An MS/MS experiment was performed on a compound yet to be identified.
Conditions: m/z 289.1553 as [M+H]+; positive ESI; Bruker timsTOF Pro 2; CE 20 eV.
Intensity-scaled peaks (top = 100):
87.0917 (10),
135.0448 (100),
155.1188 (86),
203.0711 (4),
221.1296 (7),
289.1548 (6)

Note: [M+H]+ assumed; M = 289.1553 - 1.0073 = 288.1480 Da.
Exam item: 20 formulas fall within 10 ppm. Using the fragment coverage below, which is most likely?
C16H20N2O3 +2.2 ppm, 95%
C10H21N6O2P +5.8 ppm, 94%
C9H17FN8O2 +7.5 ppm, 94%
C16H20N2O3 was retained as the molecular formula: +2.2 ppm, RDBE 8, best fragment agreement.
Explaining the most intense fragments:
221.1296 C12H17N2O2+, loss of C4H4O
155.1188 C8H15N2O+, loss of C8H6O2
135.0448 C8H7O2+, loss of C8H14N2O
87.0917 C4H11N2+, loss of C12H10O3
Structure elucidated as Cc1ccc(O)c(C(=O)N2CCN(C(=O)C3CC3)CC2)c1; its formula is C16H20N2O3.
